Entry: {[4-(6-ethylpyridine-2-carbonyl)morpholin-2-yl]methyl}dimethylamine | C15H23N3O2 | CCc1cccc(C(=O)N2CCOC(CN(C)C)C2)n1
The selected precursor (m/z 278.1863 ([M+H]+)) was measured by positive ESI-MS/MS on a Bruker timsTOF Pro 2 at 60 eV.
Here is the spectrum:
79.055 (I=999); 77.039 (I=680) C6H5+; 106.066 (I=537) C7H8N+; 84.081 (I=93) C5H10N+; 133.076 (I=59) C8H9N2+; 78.034 (I=23) C5H4N+
